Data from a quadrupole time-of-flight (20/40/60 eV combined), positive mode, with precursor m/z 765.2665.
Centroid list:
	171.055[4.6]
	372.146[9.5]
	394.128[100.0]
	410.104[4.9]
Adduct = [2M+Na]+
Neutral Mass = 371.1382
Precursor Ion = C42H34N10NaO4+
Fragments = 394.128 C21H17N5NaO2+; 171.055 C10H7N2O+
Formula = C21H17N5O2
Rdbe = 16
Groups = amide; benzene ring; pyrazole; pyrimidine
Smiles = Cc1cc(Oc2ncccn2)ccc1NC(=O)c1ccn(-c2ccccc2)n1
